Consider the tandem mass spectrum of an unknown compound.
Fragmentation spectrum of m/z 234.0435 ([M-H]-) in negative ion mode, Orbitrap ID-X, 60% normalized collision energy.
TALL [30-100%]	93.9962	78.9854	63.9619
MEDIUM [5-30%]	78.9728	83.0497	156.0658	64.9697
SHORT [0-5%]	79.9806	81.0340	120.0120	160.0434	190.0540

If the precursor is [M-H]-, then M = 234.0435 + 1.0073 = 235.0508 Da.
Only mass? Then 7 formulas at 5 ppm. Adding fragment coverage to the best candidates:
C10H10N3O2P -1.2 ppm, 7%
C11H10ClN3O -2.0 ppm, 6%
C8H13NO5S -2.8 ppm, 100%
C9H14FNOS2 +2.9 ppm, 6%
C6H7F2N5O3 -3.9 ppm, 4%
Flag: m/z 93.9962 has no C10H10N3O2P-derived formula; C8H13NO5S gives CH4NO2S-.
The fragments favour C8H13NO5S (-2.8 ppm; RDBE 3).
Fragment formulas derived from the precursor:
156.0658 C7H10NO3-, loss of CH2O2S
93.9962 CH4NO2S-, loss of C7H8O3
83.0497 C5H7O-, loss of C3H5NO4S
81.0340 C5H5O-, loss of C3H7NO4S
79.9806 H2NO2S-, loss of C8H10O3
78.9854 CH3O2S-, loss of C7H9NO3
78.9728 HNO2S-, loss of C8H11O3
64.9697 HO2S-, loss of C8H11NO3
63.9619 O2S-, loss of C8H12NO3
Substructures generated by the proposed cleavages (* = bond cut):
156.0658 *N1CC2COCC2(C(=O)O)C1
93.9962 *N(*)S(C)(=O)=O
78.9854 *S(C)(=O)=O
Solution: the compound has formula C8H13NO5S and SMILES CS(=O)(=O)N1CC2COCC2(C(=O)O)C1.
